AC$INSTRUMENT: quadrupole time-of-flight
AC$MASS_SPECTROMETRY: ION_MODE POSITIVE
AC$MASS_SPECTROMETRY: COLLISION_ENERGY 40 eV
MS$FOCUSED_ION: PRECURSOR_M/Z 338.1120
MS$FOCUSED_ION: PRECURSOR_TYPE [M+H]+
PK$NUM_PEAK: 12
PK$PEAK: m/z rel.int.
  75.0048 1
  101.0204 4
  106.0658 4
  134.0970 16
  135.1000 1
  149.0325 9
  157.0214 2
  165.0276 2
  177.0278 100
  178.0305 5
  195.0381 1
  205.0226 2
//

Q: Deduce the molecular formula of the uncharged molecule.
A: C16H14F3N3O2
Q: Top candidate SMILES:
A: CC1Cc2ccccc2N1C(=O)Cn1nc(C(F)(F)F)ccc1=O
Q: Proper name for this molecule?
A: 2-[2-(2-methyl-2,3-dihydro-1H-indol-1-yl)-2-oxoethyl]-6-(trifluoromethyl)-2,3-dihydropyridazin-3-one
